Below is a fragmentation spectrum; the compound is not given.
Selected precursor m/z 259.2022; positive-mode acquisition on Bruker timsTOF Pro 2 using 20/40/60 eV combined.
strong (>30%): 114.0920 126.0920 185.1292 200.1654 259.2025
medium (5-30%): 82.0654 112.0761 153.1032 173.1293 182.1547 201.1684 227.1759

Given [M+H]+, one obtains M = 259.2022 - 1.0073 = 258.1949 Da.
With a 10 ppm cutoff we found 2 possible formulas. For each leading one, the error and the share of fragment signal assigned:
C13H26N2O3 +2.2 ppm, 93%
C11H23FN6 -7.4 ppm, 9%
Since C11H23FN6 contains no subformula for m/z 200.1654, and C13H26N2O3 yields C11H22NO2+, the latter is preferred.
C13H26N2O3 (+2.2 ppm, RDBE 2) gives the best fit to the product ions.
Candidate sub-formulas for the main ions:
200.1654 C11H22NO2+, loss of C2H5NO
185.1292 C9H17N2O2+, loss of C4H10O
126.0920 C7H12NO+, loss of C6H15NO2
114.0920 C6H12NO+, loss of C7H15NO2
82.0654 C5H8N+, loss of C8H19NO3
Structural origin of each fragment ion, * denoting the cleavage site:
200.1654 *C1(COC)CCCN1CCC(C)(C)O
185.1292 *CN1CCCC1(COC)C(=O)NC
126.0920 *CN1CCCC1(*)COC
Candidate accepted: CNC(=O)C1(COC)CCCN1CCC(C)(C)O, C13H26N2O3.
